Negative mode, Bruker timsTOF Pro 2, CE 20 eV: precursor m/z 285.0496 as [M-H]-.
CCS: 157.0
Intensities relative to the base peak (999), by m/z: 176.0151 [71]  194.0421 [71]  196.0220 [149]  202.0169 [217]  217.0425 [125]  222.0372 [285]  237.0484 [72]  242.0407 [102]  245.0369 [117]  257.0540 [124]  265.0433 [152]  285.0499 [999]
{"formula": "C12H9F3N2O3", "smiles": "O=C(Cc1ccon1)Nc1ccc(O)c(C(F)(F)F)c1", "name": "N-[4-hydroxy-3-(trifluoromethyl)phenyl]-2-(1,2-oxazol-3-yl)acetamide"}
